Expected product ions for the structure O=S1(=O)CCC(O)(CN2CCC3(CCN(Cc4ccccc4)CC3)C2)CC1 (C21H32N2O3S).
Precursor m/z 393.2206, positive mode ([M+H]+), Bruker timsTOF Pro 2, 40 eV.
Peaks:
large | 91.0547 [C7H7+],393.2213 [C21H33N2O3S+]
medium | 110.0966 [C7H12N+],214.1597 [C15H20N+],301.1585 [C14H25N2O3S+]
small | 153.1394 [C9H17N2+],174.0591 [C7H12NO2S+],192.0692 [C7H14NO3S+]
